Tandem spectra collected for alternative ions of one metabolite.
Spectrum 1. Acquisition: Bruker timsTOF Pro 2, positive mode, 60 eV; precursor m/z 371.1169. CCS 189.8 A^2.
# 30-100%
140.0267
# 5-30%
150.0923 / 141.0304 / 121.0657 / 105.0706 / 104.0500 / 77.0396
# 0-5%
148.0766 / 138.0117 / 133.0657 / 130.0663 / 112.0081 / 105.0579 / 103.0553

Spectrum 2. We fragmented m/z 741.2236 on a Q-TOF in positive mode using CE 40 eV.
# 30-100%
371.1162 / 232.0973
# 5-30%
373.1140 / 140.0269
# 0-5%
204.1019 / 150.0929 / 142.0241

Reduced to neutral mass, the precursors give 370.1096 from 371.1169 as [M+H]+; 370.1082 from 741.2236 as [2M+H]+.
1. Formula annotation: C20H19ClN2O3
2. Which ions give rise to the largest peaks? from the [M+H]+ precursor, 150.0923 C9H12NO+, 140.0267 C7H7ClN+, 121.0657 C8H9O+, 105.0706 C8H9+, 77.0396 C6H5+
3. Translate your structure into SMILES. O=C(C1CC(=O)N(c2ccccc2Cl)C1)N1CCc2ccc(O)cc2C1
